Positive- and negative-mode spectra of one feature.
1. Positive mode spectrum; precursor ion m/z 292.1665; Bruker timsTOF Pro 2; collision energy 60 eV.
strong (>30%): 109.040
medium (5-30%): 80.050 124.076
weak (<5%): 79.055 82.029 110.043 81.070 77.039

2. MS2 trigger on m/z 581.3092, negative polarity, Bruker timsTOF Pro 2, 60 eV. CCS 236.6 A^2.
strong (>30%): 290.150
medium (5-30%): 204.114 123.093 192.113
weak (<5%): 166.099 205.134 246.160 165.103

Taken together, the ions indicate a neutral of 291.1592 from 292.1665 as [M+H]+, 291.1582 from 581.3092 as [2M-H]-.
Formula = C15H21N3O3
Fragments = from the [M+H]+ precursor, 124.076 C7H10NO+, 109.040 C5H5N2O+, 82.029 C4H4NO+, 80.050 C5H6N+, 79.055 C6H7+
Smiles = Cc1nn(C(C)C)cc1C(=O)N1C2CCC1C(C(=O)O)C2
